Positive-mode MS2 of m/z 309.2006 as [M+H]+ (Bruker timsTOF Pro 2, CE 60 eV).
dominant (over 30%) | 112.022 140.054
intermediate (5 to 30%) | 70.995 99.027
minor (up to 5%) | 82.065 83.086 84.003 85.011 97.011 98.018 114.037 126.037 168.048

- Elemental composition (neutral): C17H28N2OS
- 2D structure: C1CC(NC(=O)CCCc2csc(C)n2)CCC1C(C)C
